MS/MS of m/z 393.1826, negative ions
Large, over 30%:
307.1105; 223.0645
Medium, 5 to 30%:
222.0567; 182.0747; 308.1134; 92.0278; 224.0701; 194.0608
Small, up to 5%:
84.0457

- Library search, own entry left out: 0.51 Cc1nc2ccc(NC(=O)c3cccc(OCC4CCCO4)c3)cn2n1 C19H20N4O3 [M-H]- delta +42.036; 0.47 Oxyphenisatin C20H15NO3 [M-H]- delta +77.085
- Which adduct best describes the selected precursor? [M-H]-
- Proposed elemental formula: C23H26N2O4
- Main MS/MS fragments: 307.1105 C18H15N2O3-; 223.0645 C14H9NO2-; 222.0567 C14H8NO2-; 194.0608 C13H8NO-; 92.0278 C6H4O-
- Compound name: 4-[(oxolan-2-yl)methoxy]-N-{3-[(2-oxopyrrolidin-1-yl)methyl]phenyl}benzamide
- Translate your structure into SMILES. O=C(Nc1cccc(CN2CCCC2=O)c1)c1ccc(OCC2CCCO2)cc1
- Instrument: Bruker timsTOF Pro 2
- CE: 60 eV
- Collision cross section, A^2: 215.2
